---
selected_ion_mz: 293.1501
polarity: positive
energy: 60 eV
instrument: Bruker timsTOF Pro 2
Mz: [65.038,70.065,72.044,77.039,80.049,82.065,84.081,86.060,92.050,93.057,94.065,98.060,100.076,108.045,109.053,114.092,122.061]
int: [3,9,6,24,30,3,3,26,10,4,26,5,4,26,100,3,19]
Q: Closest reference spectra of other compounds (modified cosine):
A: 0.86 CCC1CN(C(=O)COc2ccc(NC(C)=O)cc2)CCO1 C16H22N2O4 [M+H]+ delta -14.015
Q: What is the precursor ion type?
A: [M+H]+
Q: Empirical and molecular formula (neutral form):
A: C15H20N2O4
Q: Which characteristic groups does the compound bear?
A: amide; benzene ring; morpholine
Q: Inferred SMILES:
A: O(CC(=O)N1CCOC(C)C1)c1ccc(NC(C)=O)cc1
Q: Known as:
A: N-{4-[2-(2-methylmorpholin-4-yl)-2-oxoethoxy]phenyl}acetamide
